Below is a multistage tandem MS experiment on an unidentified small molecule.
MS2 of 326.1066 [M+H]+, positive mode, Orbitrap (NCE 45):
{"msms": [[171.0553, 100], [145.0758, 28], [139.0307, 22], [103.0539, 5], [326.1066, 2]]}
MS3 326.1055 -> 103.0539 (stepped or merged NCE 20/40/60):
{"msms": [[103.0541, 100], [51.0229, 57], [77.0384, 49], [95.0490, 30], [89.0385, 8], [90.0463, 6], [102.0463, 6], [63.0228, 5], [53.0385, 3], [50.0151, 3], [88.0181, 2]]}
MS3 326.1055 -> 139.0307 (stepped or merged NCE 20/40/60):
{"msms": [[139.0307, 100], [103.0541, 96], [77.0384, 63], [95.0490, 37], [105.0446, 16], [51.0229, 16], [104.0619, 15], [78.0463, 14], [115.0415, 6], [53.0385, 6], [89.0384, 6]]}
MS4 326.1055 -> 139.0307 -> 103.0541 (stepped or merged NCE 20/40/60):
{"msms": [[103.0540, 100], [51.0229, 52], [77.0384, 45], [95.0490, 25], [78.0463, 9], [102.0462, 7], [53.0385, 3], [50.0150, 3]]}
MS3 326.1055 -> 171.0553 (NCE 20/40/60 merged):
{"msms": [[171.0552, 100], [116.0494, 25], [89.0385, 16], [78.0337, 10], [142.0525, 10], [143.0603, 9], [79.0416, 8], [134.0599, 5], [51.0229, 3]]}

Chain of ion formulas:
C18H17ClN3O+ -(C10H10ClN3O)-> C8H7+
C18H17ClN3O+ -(C10H9N3O)-> C8H8Cl+ -(ClH)-> C8H7+
C18H17ClN3O+ -(C8H10ClN)-> C10H7N2O+
1. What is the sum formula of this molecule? C18H16ClN3O
2. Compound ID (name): N-[2-(4-CHLOROPHENYL)ETHYL]-1-(PYRIDIN-3-YL)-1H-PYRROLE-2-CARBOXAMIDE
3. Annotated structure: c1ccn(-c2cccnc2)c1C(=O)NCCc1ccc(Cl)cc1
